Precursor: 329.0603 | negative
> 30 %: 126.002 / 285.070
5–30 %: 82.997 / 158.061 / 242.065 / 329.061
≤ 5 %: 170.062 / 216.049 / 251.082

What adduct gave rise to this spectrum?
[M-H]-
Candidate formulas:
C16H14N2O4S (+0.4 ppm), C15H16ClFO5 (+1.7 ppm), C20H6N6 (+6.6 ppm); 94 CHNOPSFCl formulas within 10 ppm
Deduce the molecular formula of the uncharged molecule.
C16H14N2O4S
Propose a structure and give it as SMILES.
NC(=O)c1ccc(C(=O)N2Cc3ccccc3CC2C(=O)O)s1
Which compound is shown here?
2-(5-carbamoylthiophene-2-carbonyl)-1,2,3,4-tetrahydroisoquinoline-3-carboxylic acid
MS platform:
Bruker timsTOF Pro 2
CE:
stepped 20/40/60 eV
CCS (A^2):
179.2
